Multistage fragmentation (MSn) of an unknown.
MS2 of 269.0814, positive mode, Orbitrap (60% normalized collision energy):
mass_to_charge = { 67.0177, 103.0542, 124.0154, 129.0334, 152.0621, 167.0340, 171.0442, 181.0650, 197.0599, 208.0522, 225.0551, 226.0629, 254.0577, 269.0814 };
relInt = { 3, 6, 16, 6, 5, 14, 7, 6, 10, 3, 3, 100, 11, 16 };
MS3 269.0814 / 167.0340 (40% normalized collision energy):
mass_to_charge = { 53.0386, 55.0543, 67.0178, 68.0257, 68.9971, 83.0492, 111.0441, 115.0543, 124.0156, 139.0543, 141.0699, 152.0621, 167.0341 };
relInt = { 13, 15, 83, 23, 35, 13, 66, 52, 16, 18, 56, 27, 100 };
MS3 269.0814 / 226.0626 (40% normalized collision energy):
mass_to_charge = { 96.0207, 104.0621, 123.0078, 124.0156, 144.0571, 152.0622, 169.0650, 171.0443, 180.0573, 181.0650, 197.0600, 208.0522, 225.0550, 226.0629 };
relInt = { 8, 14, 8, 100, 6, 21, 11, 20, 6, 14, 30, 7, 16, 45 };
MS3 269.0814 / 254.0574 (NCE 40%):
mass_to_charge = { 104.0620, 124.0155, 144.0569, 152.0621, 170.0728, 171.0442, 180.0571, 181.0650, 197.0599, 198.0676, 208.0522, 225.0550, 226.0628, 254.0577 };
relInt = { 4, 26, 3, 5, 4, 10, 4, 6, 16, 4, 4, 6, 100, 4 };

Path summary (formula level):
C16H13O4+, minus C2H3O gives C14H10O3+
C16H13O4+, minus CH3 gives C15H10O4+
Adduct: [M+H]+
Formula: C16H12O4
Class: O-methylated flavonoids
Smiles: COc1cc(O)c2c(=O)cc(-c3ccccc3)oc2c1
Name: Tectochrysin
Reported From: Kaempferia parviflora, Alpinia oxyphylla, Boesenbergia rotunda and others
